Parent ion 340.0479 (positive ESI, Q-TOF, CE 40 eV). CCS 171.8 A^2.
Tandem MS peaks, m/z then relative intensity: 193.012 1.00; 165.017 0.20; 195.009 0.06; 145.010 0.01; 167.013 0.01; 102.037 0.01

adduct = [M+H]+
neutral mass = 339.0399
precursor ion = C15H15FNO3S2+
fragments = 193.012 C10H6FOS+, 165.017 C9H6FS+
formula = C15H14FNO3S2
rdbe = 9
groups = carboxylic acid; amide; thioether; benzene ring; thiophene; aryl fluoride
smiles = Cc1c(C(=O)NC2(C(=O)O)CCSC2)sc2cccc(F)c12
